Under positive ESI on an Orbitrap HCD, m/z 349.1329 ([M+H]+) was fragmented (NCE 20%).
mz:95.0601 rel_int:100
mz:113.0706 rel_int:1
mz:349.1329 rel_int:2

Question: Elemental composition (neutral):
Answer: C16H20N4O3S
Question: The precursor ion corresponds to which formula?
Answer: C16H21N4O3S+
Question: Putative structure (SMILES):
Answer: Cn1ccc(CNS(=O)(=O)c2ccc3c(c2)C(C)(C)CC(=O)N3)n1
